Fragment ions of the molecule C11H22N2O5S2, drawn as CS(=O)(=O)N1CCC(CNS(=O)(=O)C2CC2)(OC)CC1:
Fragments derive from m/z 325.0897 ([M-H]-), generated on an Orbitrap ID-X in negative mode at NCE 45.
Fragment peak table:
Peak: 93.9963 / 100 "CH4NO2S-"
Peak: 247.1123 / 100 "C10H19N2O3S-"
Peak: 120.0120 / 61 "C3H6NO2S-"
Peak: 78.9854 / 59 "CH3O2S-"
Peak: 105.0011 / 48 "C3H5O2S-"
Peak: 215.0858 / 32 "C9H15N2O2S-"
Peak: 63.9620 / 12 "O2S-"
Peak: 293.0640 / 8 "C10H17N2O4S2-"
Peak: 186.0588 / 6 "C8H12NO2S-"
Peak: 172.0435 / 6 "C7H10NO2S-"
Peak: 100.9529 / 6
